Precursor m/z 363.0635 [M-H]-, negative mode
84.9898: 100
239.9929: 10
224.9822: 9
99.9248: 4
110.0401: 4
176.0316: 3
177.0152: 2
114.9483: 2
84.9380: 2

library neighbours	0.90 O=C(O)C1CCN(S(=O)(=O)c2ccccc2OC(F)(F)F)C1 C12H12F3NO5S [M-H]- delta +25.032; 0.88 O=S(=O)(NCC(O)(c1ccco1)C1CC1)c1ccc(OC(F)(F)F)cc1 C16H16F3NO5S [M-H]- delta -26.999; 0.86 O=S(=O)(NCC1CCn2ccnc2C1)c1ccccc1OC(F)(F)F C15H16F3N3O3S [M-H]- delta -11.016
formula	C14H15F3N2O4S
smiles	O(c1ccc(S(=O)(=O)NCC(O)c2cccn2C)cc1)C(F)(F)F
instrument	Orbitrap ID-X
collision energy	NCE 60
